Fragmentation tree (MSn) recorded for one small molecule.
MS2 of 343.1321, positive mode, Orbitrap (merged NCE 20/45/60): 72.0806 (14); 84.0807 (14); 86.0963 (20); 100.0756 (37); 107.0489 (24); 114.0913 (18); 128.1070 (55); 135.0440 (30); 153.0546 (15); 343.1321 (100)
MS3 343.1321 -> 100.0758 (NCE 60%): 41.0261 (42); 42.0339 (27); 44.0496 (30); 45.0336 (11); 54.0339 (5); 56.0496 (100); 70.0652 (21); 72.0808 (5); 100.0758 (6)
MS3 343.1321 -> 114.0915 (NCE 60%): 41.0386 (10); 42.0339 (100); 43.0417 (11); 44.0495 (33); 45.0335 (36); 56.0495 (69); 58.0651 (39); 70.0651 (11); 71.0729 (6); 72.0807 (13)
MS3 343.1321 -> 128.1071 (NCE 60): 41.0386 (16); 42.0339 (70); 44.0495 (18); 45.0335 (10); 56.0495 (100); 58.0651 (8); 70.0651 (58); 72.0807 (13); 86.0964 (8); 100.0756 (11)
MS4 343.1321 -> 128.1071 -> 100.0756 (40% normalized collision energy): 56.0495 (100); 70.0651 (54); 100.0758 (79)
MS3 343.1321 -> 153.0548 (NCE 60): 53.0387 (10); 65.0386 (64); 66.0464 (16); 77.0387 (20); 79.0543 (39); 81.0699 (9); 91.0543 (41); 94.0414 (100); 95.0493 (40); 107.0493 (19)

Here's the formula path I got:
C15H23N2O5S+ -(C10H13NO4S)-> C5H10NO+
C15H23N2O5S+ -(C9H11NO4S)-> C6H12NO+
C15H23N2O5S+ -(C8H9NO4S)-> C7H14NO+ -(C2H4)-> C5H10NO+
Question: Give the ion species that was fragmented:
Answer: [M+H]+
Question: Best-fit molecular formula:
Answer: C15H22N2O5S
Question: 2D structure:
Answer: Cc1cc(C(=O)O)ccc1S(=O)(=O)NCCN1CCCOCC1
